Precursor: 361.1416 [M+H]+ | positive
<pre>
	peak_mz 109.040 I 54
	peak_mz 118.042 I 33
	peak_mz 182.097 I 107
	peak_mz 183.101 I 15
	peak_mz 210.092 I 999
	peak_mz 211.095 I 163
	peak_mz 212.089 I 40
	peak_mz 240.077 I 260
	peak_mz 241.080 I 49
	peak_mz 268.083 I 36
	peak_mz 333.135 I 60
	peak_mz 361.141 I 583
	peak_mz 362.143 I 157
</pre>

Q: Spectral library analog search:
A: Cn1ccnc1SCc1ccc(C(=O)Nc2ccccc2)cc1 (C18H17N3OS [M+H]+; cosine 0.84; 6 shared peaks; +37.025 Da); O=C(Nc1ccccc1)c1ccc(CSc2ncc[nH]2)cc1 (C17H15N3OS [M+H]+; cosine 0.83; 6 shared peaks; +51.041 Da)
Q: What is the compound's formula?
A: C19H16N6O2
Q: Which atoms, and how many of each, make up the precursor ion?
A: C19H17N6O2+
Q: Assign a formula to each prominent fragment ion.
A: 268.083 C13H10N5O2+; 210.092 C14H12NO+; 182.097 C13H12N+
Q: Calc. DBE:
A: 15
Q: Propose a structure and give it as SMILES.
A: Cn1ncc2c(=O)n(Cc3ccc(C(=O)Nc4ccccc4)cc3)nnc21
Q: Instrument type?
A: Bruker timsTOF Pro 2
Q: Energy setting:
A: 20 eV
Q: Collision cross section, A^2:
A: 195.2
